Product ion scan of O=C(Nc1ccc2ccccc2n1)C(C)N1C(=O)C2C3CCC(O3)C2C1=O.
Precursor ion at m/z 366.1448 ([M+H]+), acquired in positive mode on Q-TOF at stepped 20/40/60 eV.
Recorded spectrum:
moz 366.1458, y 1000 | moz 194.0818, y 588 | moz 145.0765, y 309 | moz 128.0501, y 76 | moz 107.0497, y 78 | moz 97.0652, y 90 | moz 79.0546, y 163 | moz 70.0291, y 80
Ion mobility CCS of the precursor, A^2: 183.3
